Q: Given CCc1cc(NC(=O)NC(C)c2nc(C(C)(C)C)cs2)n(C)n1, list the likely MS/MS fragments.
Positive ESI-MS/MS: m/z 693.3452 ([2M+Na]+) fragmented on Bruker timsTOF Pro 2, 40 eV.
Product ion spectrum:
- 358.1683  100 = C16H25N5NaOS+
- 207.0952  21
- 207.0899  4
- 174.0624  21 = C7H9N3NaO+
